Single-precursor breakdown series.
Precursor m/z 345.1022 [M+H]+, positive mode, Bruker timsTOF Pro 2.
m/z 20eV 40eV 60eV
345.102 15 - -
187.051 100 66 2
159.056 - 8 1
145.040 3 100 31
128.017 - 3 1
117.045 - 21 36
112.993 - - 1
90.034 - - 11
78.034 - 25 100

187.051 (C10H7N2O2+) is most intense at low collision energy but is overtaken by 78.034 (C5H4N+) at high collision energy.
1. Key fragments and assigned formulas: 187.051 C10H7N2O2+; 145.040 C8H5N2O+; 117.045 C7H5N2+; 78.034 C5H4N+
2. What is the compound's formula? C16H16N4O3S
3. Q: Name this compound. N-[(3-methoxy-1,2-thiazol-5-yl)methyl]-N,5-dimethyl-3-(pyridin-2-yl)-1,2-oxazole-4-carboxamide
4. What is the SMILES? COc1cc(CN(C)C(=O)c2c(-c3ccccn3)noc2C)sn1
